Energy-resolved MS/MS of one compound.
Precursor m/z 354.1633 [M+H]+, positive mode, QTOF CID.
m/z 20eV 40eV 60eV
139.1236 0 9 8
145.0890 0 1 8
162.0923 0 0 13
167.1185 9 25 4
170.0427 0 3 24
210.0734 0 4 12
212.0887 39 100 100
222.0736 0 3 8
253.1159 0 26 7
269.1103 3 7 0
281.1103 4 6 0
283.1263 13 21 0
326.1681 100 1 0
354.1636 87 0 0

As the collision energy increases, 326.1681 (C16H22F2N3O2+) gives way to 212.0887 (C11H12F2NO+) as the dominant ion.
fragments	326.1681 C16H22F2N3O2+; 283.1263 C14H17F2N2O2+; 253.1159 C13H15F2N2O+; 212.0887 C11H12F2NO+; 210.0734 C11H10F2NO+; 170.0427 C8H6F2NO+
formula	C17H21F2N3O3
smiles	C1CN(C2CCCN(c3ccc(OC(F)F)cc3)C2=O)CC(=O)N1C
